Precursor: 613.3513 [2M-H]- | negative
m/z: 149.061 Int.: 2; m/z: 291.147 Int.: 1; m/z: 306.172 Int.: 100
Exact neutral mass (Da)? 307.1784
Formula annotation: C17H25NO4
For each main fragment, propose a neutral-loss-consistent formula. 306.172 C17H24NO4-
RDB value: 6
Best-matching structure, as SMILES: c1cc(OC)c(OC)cc1CCC1CCCCN1CC(=O)O
Which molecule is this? 2-{2-[2-(3,4-dimethoxyphenyl)ethyl]piperidin-1-yl}acetic acid
Instrument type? Bruker timsTOF Pro 2
CE: 20/40/60 eV combined
Collision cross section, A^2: 248.4
